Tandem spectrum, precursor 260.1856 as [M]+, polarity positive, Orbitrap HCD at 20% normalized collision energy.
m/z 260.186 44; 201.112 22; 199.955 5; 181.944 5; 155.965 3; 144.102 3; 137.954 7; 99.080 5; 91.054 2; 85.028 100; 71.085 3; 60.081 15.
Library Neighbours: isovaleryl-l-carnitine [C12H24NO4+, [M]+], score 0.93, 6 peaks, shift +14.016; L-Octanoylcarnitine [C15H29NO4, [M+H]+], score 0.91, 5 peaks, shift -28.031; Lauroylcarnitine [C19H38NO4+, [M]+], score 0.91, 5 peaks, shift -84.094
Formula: C13H26NO4+
Neutral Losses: C3H9N (trimethylamine) to 201.112
Class: Fatty Acyls / Fatty acid esters
Np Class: Fatty acids; Fatty esters
Smiles: CCCCCC(=O)OC(CC(=O)O)C[N+](C)(C)C
Name: (R)-3-CARBOXY-2-(HEXANOYLOXY)-N,N,N-TRIMETHYLPROPAN-1-AMINIUM
Reported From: Homo sapiens
